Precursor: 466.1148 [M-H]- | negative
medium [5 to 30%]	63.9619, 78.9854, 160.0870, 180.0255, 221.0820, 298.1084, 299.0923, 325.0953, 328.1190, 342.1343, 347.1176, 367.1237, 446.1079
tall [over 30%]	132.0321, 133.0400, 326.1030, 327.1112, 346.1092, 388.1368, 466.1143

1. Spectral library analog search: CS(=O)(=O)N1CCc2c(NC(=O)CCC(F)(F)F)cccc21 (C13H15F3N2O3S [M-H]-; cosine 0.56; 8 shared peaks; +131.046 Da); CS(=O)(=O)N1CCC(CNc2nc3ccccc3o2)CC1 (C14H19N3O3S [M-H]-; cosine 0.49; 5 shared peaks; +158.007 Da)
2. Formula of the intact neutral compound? C20H20F3N5O3S
3. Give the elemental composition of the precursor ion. C20H19F3N5O3S-
4. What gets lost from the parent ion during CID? FH (hydrogen fluoride) to 446.1079
5. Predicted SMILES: CN(c1cccc(CNc2nc(Nc3ccc(O)cc3)ncc2C(F)(F)F)c1)S(C)(=O)=O
6. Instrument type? Orbitrap ID-X
7. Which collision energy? NCE 20/30/45/60 merged
